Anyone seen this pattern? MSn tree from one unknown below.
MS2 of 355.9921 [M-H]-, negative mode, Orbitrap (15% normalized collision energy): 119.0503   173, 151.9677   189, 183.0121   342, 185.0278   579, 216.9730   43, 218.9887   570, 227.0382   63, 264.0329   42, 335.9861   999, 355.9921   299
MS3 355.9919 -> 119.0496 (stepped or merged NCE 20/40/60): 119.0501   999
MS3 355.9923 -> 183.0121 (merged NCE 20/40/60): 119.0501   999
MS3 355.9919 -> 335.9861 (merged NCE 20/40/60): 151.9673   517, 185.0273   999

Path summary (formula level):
C12H13Cl2FNO4S- -(C4H6Cl2FNO)-> C8H7O3S-
C12H13Cl2FNO4S- -(FH)-> C12H12Cl2NO4S-
FORMULA	C12H14Cl2FNO4S
CLASS	Benzenoids > Benzene and substituted derivatives > Benzenesulfonyl compounds
SMILES	CS(=O)(=O)c1ccc(C(O)C(CF)NC(=O)C(Cl)Cl)cc1
NAME	Florfenicol
